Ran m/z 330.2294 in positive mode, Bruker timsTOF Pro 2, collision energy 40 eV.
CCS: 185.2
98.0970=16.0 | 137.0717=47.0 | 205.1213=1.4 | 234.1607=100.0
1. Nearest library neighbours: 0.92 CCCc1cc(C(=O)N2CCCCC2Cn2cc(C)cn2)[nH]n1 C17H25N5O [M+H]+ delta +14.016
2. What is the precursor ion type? [M+H]+
3. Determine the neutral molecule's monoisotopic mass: 329.2216
4. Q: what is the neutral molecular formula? C18H27N5O
5. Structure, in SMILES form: CCCc1cc(C(=O)N2CCCCC2Cn2nc(C)cc2C)[nH]n1
